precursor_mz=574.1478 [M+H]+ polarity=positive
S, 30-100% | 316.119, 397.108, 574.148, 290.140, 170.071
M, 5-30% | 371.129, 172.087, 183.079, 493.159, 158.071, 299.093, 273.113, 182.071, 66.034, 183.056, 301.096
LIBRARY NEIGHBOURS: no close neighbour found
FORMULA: C25H22F3N7O4S
FRAGMENTS: 493.159 C25H20F3N6O2+, 316.119 C18H14N5O+, 299.093 C18H11N4O+, 273.113 C17H13N4+, 182.071 C11H8N3+, 172.087 C10H10N3+, 170.071 C10H8N3+
CLASS: Organic nitrogen compounds > Organonitrogen compounds > Amines
SMILES: CN(c1ccc(NC(=O)Nc2ccc(OC(F)(F)F)cc2)cc1)c1ccnc(Nc2cccc(S(N)(=O)=O)c2)n1
INSTRUMENT: Orbitrap ID-X
COLLISION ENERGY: stepped or merged NCE 20/45/60
